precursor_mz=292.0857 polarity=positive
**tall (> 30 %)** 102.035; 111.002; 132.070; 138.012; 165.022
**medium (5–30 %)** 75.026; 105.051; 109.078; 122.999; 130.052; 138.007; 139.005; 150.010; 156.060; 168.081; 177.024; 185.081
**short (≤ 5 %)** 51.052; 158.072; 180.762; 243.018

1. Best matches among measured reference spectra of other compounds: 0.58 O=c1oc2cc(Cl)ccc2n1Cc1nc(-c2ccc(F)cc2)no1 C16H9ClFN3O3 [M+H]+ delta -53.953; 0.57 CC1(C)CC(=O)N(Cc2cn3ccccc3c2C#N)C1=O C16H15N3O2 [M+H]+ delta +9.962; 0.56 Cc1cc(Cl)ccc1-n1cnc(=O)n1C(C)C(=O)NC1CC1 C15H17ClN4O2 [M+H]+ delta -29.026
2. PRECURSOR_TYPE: [M+H]+
3. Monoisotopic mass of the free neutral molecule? 291.0775
4. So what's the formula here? C14H14ClN3O2
5. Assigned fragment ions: 177.024 C9H6ClN2+, 111.002 C6H4Cl+, 75.026 C6H3+
6. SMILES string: O=C(Nc1cnn(-c2ccccc2Cl)c1)C1CCCO1
7. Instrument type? Bruker timsTOF Pro 2
8. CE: 60 eV
9. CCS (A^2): 168.8
